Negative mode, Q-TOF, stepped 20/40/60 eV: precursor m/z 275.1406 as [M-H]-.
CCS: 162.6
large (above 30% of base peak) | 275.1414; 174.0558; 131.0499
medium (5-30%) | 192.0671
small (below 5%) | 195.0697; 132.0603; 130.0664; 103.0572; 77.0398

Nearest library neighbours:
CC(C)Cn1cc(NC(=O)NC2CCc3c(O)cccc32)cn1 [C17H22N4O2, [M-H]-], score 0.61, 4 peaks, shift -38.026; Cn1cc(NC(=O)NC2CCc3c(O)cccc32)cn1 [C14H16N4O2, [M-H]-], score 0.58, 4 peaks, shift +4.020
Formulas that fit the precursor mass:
C15H20N2O3 (+1.8 ppm), C12H21FN2O4 (-2.4 ppm), C13H22F2N2S (+2.5 ppm), C14H25ClO3 (-4.9 ppm), C9H21N6O2P (+5.5 ppm); 13 CHNOPSFCl formulas within 10 ppm
Give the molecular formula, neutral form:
C15H20N2O3
Product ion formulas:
174.0558 C10H8NO2-, 131.0499 C9H7O-
Structure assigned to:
2-{3-[(2R)-2-methylmorpholin-4-yl]-3-oxopropyl}benzamide
Tentative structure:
CC1CN(C(=O)CCc2ccccc2C(N)=O)CCO1
